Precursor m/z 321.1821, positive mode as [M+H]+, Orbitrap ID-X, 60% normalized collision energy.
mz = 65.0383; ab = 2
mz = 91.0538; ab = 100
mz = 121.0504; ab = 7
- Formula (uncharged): C18H20N6
- Rings/DBs: 12
- Canonical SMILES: c1ccc(CN2CC3CN(c4ncnc5[nH]ncc45)CC3C2)cc1
